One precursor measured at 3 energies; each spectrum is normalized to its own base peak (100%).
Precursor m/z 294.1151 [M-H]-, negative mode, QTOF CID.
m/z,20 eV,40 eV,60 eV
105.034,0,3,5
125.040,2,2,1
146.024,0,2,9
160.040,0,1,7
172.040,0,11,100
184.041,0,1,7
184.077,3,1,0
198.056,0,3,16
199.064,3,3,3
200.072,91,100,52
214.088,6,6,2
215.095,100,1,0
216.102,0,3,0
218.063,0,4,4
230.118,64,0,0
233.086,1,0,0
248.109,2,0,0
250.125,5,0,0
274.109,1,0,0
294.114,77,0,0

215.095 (C13H13NO2-) is most intense at low collision energy but is overtaken by 172.040 (C10H6NO2-) at high collision energy.
Fragments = 230.118 C14H16NO2-; 215.095 C13H13NO2-; 200.072 C12H10NO2-; 198.056 C12H8NO2-; 172.040 C10H6NO2-
Formula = C15H18FNO4
Smiles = COc1ccc(C(=O)N2CCCC(C)C2C(=O)O)c(F)c1
